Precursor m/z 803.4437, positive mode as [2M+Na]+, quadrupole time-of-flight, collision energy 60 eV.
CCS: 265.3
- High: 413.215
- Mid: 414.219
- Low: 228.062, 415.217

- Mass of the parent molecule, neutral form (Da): 390.2267
- Candidate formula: C20H30N4O4
- Give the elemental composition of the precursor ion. C40H60N8NaO8+
